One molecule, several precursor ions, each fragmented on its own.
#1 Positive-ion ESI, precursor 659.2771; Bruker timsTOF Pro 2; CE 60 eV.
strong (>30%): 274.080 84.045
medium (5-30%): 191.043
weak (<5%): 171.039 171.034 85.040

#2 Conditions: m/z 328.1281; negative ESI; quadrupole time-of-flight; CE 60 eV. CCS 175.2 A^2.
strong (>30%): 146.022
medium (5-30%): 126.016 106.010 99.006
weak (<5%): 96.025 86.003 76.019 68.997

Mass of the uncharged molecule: 329.1349 from 659.2771 as [2M+H]+; 329.1354 from 328.1281 as [M-H]-.
Composition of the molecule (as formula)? C15H18F3N3O2
Fragment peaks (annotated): from the [M-H]- precursor, 146.022 C6H3F3N-, 126.016 C6H2F2N-, 106.010 C6HFN-, 76.019 C5H2N-, 68.997 CF3-
Any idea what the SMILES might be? CC(C)(C)N1CC(NC(=O)c2ccncc2C(F)(F)F)CC1=O
